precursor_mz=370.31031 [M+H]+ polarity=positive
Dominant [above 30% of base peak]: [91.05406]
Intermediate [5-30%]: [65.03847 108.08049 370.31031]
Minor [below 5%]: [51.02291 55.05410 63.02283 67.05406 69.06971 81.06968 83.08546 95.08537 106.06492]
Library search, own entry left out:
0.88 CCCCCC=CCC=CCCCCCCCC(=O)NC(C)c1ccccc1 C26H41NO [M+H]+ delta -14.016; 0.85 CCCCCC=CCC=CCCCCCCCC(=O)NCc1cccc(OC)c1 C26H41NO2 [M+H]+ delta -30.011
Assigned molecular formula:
C25H39NO
Which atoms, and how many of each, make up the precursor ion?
C25H40NO+
Compound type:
Fatty Acyls
Which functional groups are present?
amide; benzene ring; long alkyl chain
Any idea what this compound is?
N-Benzyl Linoleamide
Proposed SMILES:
c1ccccc1CNC(=O)CCCCCCCC=CCC=CCCCCC
Which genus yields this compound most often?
Lepidium
MS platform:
Orbitrap ID-X, MSn scans merged into one pseudo-MS2
Which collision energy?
stepped or merged NCE 20/30/40/60
